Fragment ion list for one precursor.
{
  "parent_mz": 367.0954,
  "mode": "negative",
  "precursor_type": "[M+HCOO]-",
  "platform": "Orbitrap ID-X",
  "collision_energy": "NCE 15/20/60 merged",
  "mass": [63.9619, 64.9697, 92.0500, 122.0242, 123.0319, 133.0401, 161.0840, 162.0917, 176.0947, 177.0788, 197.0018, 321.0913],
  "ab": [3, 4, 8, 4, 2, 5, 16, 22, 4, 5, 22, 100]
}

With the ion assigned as [M+HCOO]-, the free molecule has mass 367.0954 - 44.9982 = 322.0972.
Of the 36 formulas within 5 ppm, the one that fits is C15H18N2O4S (-4.8 ppm, RDBE 8).
Peak-by-peak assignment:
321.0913 C15H17N2O4S-, loss of formic acid from the adduct (CH2O2)
197.0018 C7H5N2O3S-, loss of C9H14O3
162.0917 C10H12NO-, loss of C6H7NO5S
161.0840 C10H11NO-, loss of C6H8NO5S
92.0500 C6H6N-, loss of C10H13NO6S
64.9697 HO2S-, loss of C16H18N2O4
Which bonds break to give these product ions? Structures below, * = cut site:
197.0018 *NS(=O)(=O)c1ccc(NC(*)=O)cc1
162.0917 *c1ccc(NC(=O)CCC)cc1
161.0840 *c1ccc(NC(=O)CCC)cc1
92.0500 *Nc1ccc(*)cc1
Which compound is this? N-(4-{[(2-furylmethyl)amino]sulfonyl}phenyl)butanamide, C15H18N2O4S, SMILES C(NS(=O)(=O)c1ccc(NC(=O)CCC)cc1)c1ccco1.
